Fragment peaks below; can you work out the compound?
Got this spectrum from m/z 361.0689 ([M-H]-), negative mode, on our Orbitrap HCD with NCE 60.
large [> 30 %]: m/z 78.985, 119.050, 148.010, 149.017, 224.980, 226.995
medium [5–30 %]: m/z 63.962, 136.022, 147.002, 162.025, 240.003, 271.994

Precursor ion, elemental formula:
C17H17N2O3S2-
If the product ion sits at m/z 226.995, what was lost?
C9H10O
Which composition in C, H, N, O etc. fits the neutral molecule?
C17H18N2O3S2
Count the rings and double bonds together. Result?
10
Structure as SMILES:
COc1ccc(CCNc2nc3c(S(C)(=O)=O)cccc3s2)cc1
